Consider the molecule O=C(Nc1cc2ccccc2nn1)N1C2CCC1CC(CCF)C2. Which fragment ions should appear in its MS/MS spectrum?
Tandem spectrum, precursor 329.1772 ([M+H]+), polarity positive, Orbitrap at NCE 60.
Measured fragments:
High (30-100%)	172.051 [C9H6N3O+]
Mid (5-30%)	67.054 [C5H7+],79.054 [C6H7+],93.070 [C7H9+],95.085 [C7H11+],129.045 [C8H5N2+],141.107 [C9H14F+],158.134 [C9H17FN+]
Low (0-5%)	81.070 [C6H9+],96.044 [C5H6NO+],99.060 [C6H8F+],121.101 [C9H13+]
